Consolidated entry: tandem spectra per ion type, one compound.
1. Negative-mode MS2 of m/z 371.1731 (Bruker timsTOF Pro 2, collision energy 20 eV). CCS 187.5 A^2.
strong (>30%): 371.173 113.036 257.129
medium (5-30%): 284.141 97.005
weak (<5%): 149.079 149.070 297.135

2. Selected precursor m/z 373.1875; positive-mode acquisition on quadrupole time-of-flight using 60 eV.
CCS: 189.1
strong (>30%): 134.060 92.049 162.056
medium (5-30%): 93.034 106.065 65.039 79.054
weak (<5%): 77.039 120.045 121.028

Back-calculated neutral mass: 372.1804 from 371.1731 as [M-H]-; 372.1802 from 373.1875 as [M+H]+.
Which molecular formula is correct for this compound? C19H24N4O4
For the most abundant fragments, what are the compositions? from the [M-H]- precursor, 284.141 C16H18N3O2-; 257.129 C15H17N2O2-; 113.036 C4H5N2O2-; 97.005 C3HN2O2-
Candidate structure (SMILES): COCc1nc(C2CCCCCN2C(=O)c2cccc(NC(C)=O)c2)no1
